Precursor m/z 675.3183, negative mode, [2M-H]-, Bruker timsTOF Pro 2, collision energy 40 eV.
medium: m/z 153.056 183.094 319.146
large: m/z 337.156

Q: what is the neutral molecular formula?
C20H22N2O3
Parent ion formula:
C40H43N4O6-
Major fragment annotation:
337.156 C20H21N2O3-, 319.146 C20H19N2O2-, 183.094 C12H11N2-, 153.056 C8H9O3-
Output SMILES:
Cc1ccc(-c2ccncc2)cc1NC(=O)CC1(C(=O)O)CCCC1
